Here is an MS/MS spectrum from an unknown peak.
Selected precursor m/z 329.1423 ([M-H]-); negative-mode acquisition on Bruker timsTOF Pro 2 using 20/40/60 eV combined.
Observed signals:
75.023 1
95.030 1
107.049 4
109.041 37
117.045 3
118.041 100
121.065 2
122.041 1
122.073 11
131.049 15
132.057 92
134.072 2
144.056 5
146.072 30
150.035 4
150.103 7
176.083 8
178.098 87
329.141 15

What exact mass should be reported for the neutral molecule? 330.1492. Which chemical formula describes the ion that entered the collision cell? C17H18FN4O2-. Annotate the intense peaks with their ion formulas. 178.098 C9H12N3O-, 176.083 C9H10N3O-, 150.103 C8H12N3-, 146.072 C8H8N3-, 144.056 C8H6N3-, 132.057 C7H6N3-, 122.073 C6H8N3-, 118.041 C6H4N3-. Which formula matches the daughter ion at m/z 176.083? C9H10N3O-. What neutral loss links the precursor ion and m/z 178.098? C8H6FNO. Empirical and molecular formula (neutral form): C17H19FN4O2. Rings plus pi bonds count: 10. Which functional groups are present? aniline nitrogen; urea; benzene ring; pyridine; morpholine; aryl fluoride. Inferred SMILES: O=C(NCc1cccc(F)c1)Nc1cccnc1N1CCOCC1.
